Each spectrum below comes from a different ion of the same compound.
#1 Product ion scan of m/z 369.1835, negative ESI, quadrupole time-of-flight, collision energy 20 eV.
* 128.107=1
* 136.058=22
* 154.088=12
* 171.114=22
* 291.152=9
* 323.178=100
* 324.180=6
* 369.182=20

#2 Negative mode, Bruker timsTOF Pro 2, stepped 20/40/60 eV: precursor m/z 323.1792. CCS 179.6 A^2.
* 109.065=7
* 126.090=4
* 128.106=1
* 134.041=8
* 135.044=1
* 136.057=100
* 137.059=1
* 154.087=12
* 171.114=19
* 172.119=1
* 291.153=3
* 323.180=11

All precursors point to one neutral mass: 324.1853 from 369.1835 as [M+HCOO]-; 324.1865 from 323.1792 as [M-H]-.
Which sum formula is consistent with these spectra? C17H25FN2O3. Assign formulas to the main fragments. from the [M-H]- precursor, 171.114 C8H15N2O2-; 154.087 C8H12NO2-; 136.057 C8H7FN-; 134.041 C8H5FN-; 109.065 C7H9O-. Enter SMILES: COC(CNC(=O)NC1CCCCC1CO)c1ccc(F)cc1. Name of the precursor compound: 1-[2-(4-fluorophenyl)-2-methoxyethyl]-3-[2-(hydroxymethyl)cyclohexyl]urea.
